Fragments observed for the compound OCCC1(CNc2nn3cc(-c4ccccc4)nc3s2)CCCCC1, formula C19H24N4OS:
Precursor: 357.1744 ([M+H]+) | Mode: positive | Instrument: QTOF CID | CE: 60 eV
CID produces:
117.058[100] 148.023[67] 176.041[33] 175.034[22] 121.012[17] 217.055[15][C10H9N4S+] 81.071[7][C6H9+] 79.055[4][C6H7+] 90.047[4] 104.050[4] 95.086[2][C7H11+] 103.055[2]
CCS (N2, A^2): 193.3
